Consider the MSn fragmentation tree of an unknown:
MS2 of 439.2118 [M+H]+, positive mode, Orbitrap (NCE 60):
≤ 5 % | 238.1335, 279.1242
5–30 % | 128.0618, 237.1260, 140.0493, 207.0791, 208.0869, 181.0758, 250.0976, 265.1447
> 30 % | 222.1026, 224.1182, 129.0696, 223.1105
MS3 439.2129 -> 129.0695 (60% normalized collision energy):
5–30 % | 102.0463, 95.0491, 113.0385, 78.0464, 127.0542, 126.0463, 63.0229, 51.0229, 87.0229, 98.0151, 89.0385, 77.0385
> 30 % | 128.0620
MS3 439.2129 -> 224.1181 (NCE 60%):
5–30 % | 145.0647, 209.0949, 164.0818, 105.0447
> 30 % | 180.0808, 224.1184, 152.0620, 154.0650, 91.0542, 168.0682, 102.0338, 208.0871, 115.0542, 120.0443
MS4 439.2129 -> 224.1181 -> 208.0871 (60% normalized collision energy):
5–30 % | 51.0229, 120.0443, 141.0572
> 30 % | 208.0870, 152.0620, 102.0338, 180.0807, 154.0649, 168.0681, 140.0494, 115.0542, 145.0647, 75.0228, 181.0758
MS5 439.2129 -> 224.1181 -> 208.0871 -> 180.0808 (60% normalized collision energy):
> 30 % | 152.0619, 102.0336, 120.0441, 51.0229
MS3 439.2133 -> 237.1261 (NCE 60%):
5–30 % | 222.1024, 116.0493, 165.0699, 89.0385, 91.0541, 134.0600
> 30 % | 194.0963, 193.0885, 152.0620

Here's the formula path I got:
C27H27N4O2+ -(C17H18N4O2)-> C10H9+
C27H27N4O2+ -(C13H13NO2)-> C14H14N3+ -(CH4)-> C13H10N3+ -(N2)-> C13H10N+
Q: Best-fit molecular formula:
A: C27H26N4O2
Q: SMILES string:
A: Cc1nn(C)c2nc(-c3ccccc3)cc(C(=O)N3CCOC4(CCc5ccccc54)C3)c12
